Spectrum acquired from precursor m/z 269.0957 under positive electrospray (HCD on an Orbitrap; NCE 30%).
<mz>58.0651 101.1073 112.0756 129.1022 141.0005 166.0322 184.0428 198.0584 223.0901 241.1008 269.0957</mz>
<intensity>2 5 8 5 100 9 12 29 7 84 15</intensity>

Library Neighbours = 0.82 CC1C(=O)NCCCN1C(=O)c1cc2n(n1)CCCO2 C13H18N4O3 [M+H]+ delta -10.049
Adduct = [M+H]+
Formula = C12H16N2O3S
Fragments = 241.1008 C11H17N2O2S+, 223.0901 C11H15N2OS+, 198.0584 C9H12NO2S+, 184.0428 C8H10NO2S+, 166.0322 C8H8NOS+, 141.0005 C6H5O2S+, 112.0756 C6H10NO+, 101.1073 C5H13N2+
Smiles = CC1(C)C(=O)NCCN1Cc1ccsc1C(=O)O
